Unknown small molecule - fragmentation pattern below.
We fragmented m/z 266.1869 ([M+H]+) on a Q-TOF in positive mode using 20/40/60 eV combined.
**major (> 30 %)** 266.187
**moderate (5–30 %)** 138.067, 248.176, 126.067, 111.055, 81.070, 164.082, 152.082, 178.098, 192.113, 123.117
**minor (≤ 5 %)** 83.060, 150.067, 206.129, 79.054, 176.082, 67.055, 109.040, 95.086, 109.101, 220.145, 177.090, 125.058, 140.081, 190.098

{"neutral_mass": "265.1790", "precursor_ion": "C14H24N3O2+", "fragments": "248.176 C14H22N3O+; 138.067 C6H8N3O+; 126.067 C5H8N3O+", "neutral_losses": "H2O (water) to 248.176", "formula": "C14H23N3O2", "rdbe": "5", "groups": "alcohol; aniline nitrogen; piperidine", "smiles": "C1(CO)(C(C)C)CCCN(c2nccn(C)c2=O)C1"}
